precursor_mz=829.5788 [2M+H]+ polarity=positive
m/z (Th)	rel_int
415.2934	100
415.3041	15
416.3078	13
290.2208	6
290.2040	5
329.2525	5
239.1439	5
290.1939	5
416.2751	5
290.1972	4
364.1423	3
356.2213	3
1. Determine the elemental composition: C21H34N8O
2. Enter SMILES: N1(c2cnn(C3CCCN(Cc4nnc(C(C)C)n4C)C3)c(=O)c2)CCN(C)CC1
3. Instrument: Bruker timsTOF Pro 2
4. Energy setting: stepped 20/40/60 eV
5. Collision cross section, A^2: 291.5
